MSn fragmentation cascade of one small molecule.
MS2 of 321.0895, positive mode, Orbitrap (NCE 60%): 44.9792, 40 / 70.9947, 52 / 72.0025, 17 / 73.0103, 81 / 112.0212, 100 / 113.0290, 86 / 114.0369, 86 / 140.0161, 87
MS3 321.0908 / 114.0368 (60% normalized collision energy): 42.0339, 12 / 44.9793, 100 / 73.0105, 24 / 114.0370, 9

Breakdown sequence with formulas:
C15H17N2O4S+, minus C10H9NO4 gives C5H8NS+
{"adduct": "[M+H]+", "formula": "C15H16N2O4S", "smiles": "Cc1nc(C)c(C(=O)Nc2ccc(OCC(=O)O)cc2C)s1"}
